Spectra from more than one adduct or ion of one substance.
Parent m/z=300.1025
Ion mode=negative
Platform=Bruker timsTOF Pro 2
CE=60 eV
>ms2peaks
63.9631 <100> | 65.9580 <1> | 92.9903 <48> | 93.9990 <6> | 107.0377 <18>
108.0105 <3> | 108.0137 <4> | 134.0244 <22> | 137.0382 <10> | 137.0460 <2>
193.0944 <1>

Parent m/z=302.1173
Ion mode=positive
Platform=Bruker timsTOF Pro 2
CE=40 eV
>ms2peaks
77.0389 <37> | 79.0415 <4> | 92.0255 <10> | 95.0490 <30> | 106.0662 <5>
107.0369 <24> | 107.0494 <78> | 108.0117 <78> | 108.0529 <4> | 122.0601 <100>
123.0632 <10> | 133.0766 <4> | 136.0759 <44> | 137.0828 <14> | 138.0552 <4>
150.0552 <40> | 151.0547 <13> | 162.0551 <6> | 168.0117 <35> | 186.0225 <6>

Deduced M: 301.1098 from 300.1025 as [M-H]-; 301.1100 from 302.1173 as [M+H]+.
Formula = C12H19N3O4S
Fragments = from the [M+H]+ precursor, 150.0552 C8H8NO2+, 136.0759 C8H10NO+, 122.0601 C7H8NO+, 108.0117 C2H6NO2S+, 107.0494 C7H7O+
Name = 2-[(dimethylsulfamoyl)(methyl)amino]-N-(3-methoxyphenyl)acetamide
Smiles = COc1cccc(NC(=O)CN(C)S(=O)(=O)N(C)C)c1
